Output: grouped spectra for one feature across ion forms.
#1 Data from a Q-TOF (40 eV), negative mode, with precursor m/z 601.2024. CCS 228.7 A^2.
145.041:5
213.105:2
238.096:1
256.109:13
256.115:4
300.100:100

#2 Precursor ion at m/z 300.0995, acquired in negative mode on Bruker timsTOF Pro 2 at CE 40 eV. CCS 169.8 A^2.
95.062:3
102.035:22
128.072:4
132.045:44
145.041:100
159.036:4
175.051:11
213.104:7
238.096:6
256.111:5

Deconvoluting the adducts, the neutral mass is 301.1048 from 601.2024 as [2M-H]-, 301.1068 from 300.0995 as [M-H]-.
1. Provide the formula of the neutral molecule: C15H15N3O4
2. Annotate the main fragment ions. from the [M-H]- precursor, 256.111 C14H14N3O2-; 175.051 C9H7N2O2-; 145.041 C8H5N2O-; 128.072 C6H10NO2-
3. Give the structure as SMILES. O=C(O)C1CCCCN1C(=O)c1n[nH]c(=O)c2ccccc12
